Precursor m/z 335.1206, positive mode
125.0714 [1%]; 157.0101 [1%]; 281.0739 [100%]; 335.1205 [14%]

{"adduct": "[M+H]+", "neutral_mass": "334.1129", "candidate_formulas": "C18H20FO3P (-0.3 ppm), C10H22ClF2N4O2P (-1.1 ppm), C17H16F2N2O3 (+1.3 ppm), C15H18F4N2S (+1.9 ppm), C20H15FN2O2 (+4.7 ppm); 76 CHNOPSFCl formulas within 10 ppm", "formula": "C17H16F2N2O3", "precursor_ion": "C17H17F2N2O3+", "fragments": "281.0739 C13H11F2N2O3+", "smiles": "O=C(NCc1ccnc(OC2CCC2)c1)c1cc(F)c(O)c(F)c1", "instrument": "Bruker timsTOF Pro 2", "collision_energy": "20 eV", "ccs": "181.6"}
